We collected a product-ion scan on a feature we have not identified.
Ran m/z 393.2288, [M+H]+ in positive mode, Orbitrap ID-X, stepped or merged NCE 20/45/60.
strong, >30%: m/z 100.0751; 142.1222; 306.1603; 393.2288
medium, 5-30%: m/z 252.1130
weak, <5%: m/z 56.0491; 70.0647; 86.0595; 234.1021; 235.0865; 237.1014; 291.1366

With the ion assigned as [M+H]+, the free molecule has mass 393.2288 - 1.0073 = 392.2215.
5 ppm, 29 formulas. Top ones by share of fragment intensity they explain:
C14H30FN8O2P +0.5 ppm, 96%
C23H28N4O2 +0.8 ppm, 100%
C15H29F5N4O2 +1.2 ppm, 94%
C13H26F2N10O2 +1.8 ppm, 98%
Rather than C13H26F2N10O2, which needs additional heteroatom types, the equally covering C23H28N4O2 is selected (+0.8 ppm, RDBE 12).
Key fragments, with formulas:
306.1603 C19H20N3O+, loss of morpholine (C4H9NO)
252.1130 C15H14N3O+, loss of C8H15NO
235.0865 C15H11N2O+, loss of C8H18N2O
142.1222 C8H16NO+, loss of C15H13N3O
100.0751 C5H10NO+, loss of C18H19N3O; methylene-morpholinium
Final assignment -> 2-(4-METHOXYPHENYL)-N-[1-(MORPHOLIN-4-YL)BUTAN-2-YL]QUINAZOLIN-4-AMINE, C23H28N4O2, CCC(CN1CCOCC1)Nc1nc(-c2ccc(OC)cc2)nc2ccccc12
